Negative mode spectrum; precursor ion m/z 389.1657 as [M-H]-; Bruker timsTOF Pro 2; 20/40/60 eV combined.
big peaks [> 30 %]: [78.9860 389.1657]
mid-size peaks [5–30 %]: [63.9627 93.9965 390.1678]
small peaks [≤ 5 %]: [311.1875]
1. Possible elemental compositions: C19H23F5N2O (-0.2 ppm), C19H26N4O3S (+1.1 ppm), C13H29Cl2FN6O2 (+4.3 ppm), C17H23FN8S (-5.3 ppm), C15H30Cl2F2N4O (-9.0 ppm); 104 CHNOPSFCl formulas within 10 ppm
2. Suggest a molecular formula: C19H26N4O3S
3. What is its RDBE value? 9
4. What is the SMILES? CC(C)c1ccc(CNC(=O)C2c3cnn(C)c3CCN2S(C)(=O)=O)cc1
